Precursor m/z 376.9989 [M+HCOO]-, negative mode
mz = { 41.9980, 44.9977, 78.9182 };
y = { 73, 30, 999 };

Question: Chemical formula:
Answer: C11H13BrN2O5
Question: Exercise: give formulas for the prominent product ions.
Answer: 78.9182 Br-, 41.9980 CNO-
Question: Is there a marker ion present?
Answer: 78.9182 = bromide; 41.9980 = cyanate
Question: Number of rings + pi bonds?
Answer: 6
Question: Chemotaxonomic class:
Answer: Pyrimidine 2-deoxyribonucleosides
Question: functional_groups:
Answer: alcohol; pyrimidine
Question: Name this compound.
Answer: Brivudine
Question: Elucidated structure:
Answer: O=c1[nH]c(=O)n(C2CC(O)C(CO)O2)cc1C=CBr
Question: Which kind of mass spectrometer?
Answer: Orbitrap ID-X
Question: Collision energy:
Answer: NCE 60
